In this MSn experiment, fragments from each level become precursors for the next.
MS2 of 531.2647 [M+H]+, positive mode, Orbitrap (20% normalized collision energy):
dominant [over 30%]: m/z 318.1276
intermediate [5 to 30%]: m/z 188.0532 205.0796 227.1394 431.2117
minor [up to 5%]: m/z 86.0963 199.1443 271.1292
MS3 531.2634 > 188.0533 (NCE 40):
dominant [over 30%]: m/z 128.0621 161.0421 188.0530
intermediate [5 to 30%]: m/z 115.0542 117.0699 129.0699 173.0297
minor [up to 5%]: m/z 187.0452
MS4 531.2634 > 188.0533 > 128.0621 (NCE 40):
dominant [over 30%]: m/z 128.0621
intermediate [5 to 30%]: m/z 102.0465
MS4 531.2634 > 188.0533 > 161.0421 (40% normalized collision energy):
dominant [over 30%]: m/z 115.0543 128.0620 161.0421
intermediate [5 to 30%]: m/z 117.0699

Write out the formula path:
C27H39N4O5S+ -(C16H29N3O5)-> C11H10NS+ -(CHN)-> C10H9S+
{"formula": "C27H38N4O5S", "name": "(S,R,S)-AHPC-Boc", "smiles": "c1(-c2scnc2C)ccc(CNC(=O)C2CC(O)CN2C(=O)C(NC(=O)OC(C)(C)C)C(C)(C)C)cc1"}
